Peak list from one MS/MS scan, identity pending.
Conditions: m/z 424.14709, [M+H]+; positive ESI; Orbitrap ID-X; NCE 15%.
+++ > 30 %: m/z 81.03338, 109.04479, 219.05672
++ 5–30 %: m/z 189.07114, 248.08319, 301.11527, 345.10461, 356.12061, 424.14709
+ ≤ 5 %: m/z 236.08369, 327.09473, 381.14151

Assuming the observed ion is [M+H]+, M is 424.14709 - 1.0073 = 423.1398 Da.
Got 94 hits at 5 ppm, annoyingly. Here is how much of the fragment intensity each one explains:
C15H21ClF3N7O2 +0.2 ppm, 100%
C24H23FNO3P -0.3 ppm, 100%
C23H19F2N3O3 +0.9 ppm, 100%
Parsimony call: C23H19F2N3O3 (+0.9 ppm, RDBE 15) beats C15H21ClF3N7O2, which covers the fragments equally but needs more heteroatom kinds.
Which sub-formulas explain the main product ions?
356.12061 C19H16F2N3O2+, loss of C4H4O
301.11527 C17H15F2N2O+, loss of C6H5NO2
219.05672 C11H8FN2O2+, loss of C12H12FNO
109.04479 C7H6F+, loss of C16H14FN3O3; fluorobenzyl
81.03338 C5H5O+, loss of C18H15F2N3O2
Correct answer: O=C(NCc1ccco1)c1cn(Cc2ccc(F)cc2)nc1OCc1ccc(F)cc1 with formula C23H19F2N3O3
